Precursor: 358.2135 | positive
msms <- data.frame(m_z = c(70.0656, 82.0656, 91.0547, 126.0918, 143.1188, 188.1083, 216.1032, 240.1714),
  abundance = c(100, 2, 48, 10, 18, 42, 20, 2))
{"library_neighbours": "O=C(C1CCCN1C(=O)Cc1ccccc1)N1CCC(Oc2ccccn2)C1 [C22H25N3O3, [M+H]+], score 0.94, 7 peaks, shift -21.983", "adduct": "[M+H]+", "formula": "C20H27N3O3", "precursor_ion": "C20H28N3O3+", "diagnostic_ions": "91.0547 = benzyl/tropylium; 70.0656 = pyrrolinium (proline/pyrrolidine immonium)", "groups": "amide; benzene ring; piperidine; pyrrolidine", "smiles": "NC(=O)CC1CCN(C(=O)C2CCCN2C(=O)Cc2ccccc2)CC1", "instrument": "Bruker timsTOF Pro 2", "collision_energy": "40 eV", "ccs": "179.7"}
